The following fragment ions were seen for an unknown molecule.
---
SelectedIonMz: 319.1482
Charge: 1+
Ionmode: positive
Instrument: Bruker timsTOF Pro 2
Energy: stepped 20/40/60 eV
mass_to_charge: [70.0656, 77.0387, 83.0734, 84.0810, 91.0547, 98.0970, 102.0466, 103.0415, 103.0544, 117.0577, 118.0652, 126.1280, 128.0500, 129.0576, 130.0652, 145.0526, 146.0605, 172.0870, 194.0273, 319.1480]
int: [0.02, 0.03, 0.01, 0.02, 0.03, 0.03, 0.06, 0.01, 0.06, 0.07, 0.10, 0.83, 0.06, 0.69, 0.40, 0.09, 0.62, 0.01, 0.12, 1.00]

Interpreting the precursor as [M+H]+ gives M = 319.1482 - 1.0073, i.e. 318.1409 Da.
Tolerance 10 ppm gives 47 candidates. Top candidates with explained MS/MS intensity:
C8H24FN6O2PS +1.9 ppm, 94%
C12H17F3N6O -2.1 ppm, 94%
C17H22N2O2S +2.3 ppm, 100%
C10H19FN8OS +7.1 ppm, 94%
C8H21F2N6O3P +8.9 ppm, 90%
The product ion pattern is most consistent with C17H22N2O2S (mass error +2.3 ppm, RDBE 8).
With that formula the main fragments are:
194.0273 C9H8NO2S+, loss of C8H15N
130.0652 C9H8N+, loss of C8H15NO2S
129.0576 C9H7N+, loss of C8H16NO2S
128.0500 C9H6N+, loss of C8H17NO2S
126.1280 C8H16N+, loss of C9H7NO2S
Taken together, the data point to 5-[(3-propylpiperidin-1-yl)sulfonyl]isoquinoline (C17H22N2O2S; CCCC1CCCN(S(=O)(=O)c2cccc3cnccc23)C1).
